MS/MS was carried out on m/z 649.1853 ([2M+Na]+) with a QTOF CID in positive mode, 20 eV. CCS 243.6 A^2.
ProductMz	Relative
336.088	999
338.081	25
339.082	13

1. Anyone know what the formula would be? C14H19NO5S
2. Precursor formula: C28H38N2NaO10S2+
3. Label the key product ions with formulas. 336.088 C14H19NNaO5S+
4. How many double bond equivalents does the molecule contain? 6
